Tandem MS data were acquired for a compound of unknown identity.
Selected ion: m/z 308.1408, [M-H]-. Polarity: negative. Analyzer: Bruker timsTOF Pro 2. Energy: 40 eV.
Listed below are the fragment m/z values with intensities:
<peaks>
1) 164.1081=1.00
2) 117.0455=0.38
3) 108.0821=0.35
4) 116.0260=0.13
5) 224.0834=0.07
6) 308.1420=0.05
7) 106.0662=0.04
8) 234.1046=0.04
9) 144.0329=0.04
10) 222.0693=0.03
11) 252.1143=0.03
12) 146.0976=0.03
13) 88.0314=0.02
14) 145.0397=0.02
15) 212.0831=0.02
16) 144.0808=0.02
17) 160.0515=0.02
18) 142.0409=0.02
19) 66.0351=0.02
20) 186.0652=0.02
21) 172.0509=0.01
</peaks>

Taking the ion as [M-H]-, the neutral mass is 308.1408 + 1.0073 = 309.1481 Da.
27 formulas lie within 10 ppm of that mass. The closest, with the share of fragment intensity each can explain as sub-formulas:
C11H19N9S -1.1 ppm, 98%
C18H19N3O2 +1.1 ppm, 100%
C13H20ClN7 +3.9 ppm, 98%
C11H16FN9O +6.1 ppm, 100%
Result: C18H19N3O2 (+1.1 ppm, RDBE 11). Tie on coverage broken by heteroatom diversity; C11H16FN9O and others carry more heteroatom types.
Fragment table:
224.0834 C13H10N3O-, loss of C5H8O
164.1081 C10H14NO-, loss of C8H4N2O
117.0455 C7H5N2-, loss of C11H13NO2
108.0821 C7H10N-, loss of C11H8N2O2
106.0662 C7H8N-, loss of C11H10N2O2
Assign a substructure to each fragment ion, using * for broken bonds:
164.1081 *N1CCCC1c1ccc(CC)o1
117.0455 *c1n[nH]c2ccccc12
Formula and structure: C18H19N3O2; CCc1ccc(C2CCCN2C(=O)c2n[nH]c3ccccc23)o1
